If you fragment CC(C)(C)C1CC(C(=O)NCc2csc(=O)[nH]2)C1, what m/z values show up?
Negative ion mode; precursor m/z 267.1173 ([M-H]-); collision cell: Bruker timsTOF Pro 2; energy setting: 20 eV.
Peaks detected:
99.985; 6 / 154.124; 100 / 207.149; 15 / 224.111; 61 / 267.117; 60
